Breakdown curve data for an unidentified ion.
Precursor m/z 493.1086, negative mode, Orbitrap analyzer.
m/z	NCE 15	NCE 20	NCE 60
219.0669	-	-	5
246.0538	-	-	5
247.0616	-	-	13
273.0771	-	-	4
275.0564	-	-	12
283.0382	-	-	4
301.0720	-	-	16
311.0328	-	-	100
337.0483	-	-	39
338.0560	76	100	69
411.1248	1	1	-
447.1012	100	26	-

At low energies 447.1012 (C24H17ClFN4O2-) dominates the spectrum; 311.0328 (C15H8ClN4O2-) does so at high energies.
1. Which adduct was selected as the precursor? [M+HCOO]-
2. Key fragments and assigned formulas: 447.1012 C24H17ClFN4O2-; 337.0483 C17H10ClN4O2-; 311.0328 C15H8ClN4O2-; 301.0720 C17H9N4O2-; 275.0564 C15H7N4O2-
3. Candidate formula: C24H18ClFN4O2
4. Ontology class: Organoheterocyclic compounds > Diazanaphthalenes > Benzodiazines
5. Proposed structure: C=CC(=O)Nc1ccc2ncnc(Nc3ccc(OCc4cccc(F)c4)c(Cl)c3)c2c1
6. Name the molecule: Allitinib
